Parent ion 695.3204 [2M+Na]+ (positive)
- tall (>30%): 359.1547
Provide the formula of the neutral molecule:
C18H22F2N2O2
Write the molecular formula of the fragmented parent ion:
C36H44F4N4NaO4+
Which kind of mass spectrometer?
Bruker timsTOF Pro 2
CE:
60 eV
CCS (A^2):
248.0
